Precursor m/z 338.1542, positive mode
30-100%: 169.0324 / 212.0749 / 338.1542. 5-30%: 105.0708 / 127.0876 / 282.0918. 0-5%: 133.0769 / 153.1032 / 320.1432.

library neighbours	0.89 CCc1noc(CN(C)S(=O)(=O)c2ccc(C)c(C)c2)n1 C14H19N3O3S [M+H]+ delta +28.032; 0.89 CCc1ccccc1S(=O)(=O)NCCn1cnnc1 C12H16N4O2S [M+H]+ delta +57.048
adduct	[M+H]+
formula	C16H23N3O3S
groups	sulfonamide, benzene ring
name	N-[1-(3-tert-butyl-1,2,4-oxadiazol-5-yl)ethyl]-3,4-dimethylbenzene-1-sulfonamide
smiles	C(C)(C)(C)c1noc(C(C)NS(=O)(=O)c2ccc(C)c(C)c2)n1
instrument	Bruker timsTOF Pro 2
collision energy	20 eV
ccs	181.8
